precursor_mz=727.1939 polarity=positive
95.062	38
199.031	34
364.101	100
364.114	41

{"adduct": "[2M+H]+", "formula": "C16H18ClN5OS", "smiles": "CC(C)Sc1cccc(Cl)c1CNc1nnc(-c2cnn(C)c2)o1", "instrument": "Bruker timsTOF Pro 2", "collision_energy": "40 eV", "ccs": "270.5"}
